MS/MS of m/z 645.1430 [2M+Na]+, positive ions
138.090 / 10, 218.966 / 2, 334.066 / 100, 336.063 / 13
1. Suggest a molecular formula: C13H17N3O2S2
2. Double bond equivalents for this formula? 7
3. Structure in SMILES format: Cc1cc2sc(NC(=O)N3CCC(C(C)O)C3)nc2s1
4. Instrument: Bruker timsTOF Pro 2
5. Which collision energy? 40 eV
6. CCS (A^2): 254.1
